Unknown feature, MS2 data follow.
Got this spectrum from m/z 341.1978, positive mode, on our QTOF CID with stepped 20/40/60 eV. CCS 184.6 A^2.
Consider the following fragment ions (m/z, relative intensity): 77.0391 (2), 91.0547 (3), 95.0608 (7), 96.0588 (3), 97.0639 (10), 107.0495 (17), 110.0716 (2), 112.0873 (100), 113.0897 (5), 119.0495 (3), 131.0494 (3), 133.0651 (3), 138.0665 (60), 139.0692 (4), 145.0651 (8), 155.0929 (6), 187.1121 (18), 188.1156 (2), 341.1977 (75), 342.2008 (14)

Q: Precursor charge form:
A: [M+H]+
Q: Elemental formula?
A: C19H24N4O2
Q: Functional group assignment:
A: urea; benzene ring; pyrazole
Q: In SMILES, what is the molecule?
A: c1ccc2c(c1)C(NC(=O)Nc1cc(C)nn1C)CC1(CCCC1)O2
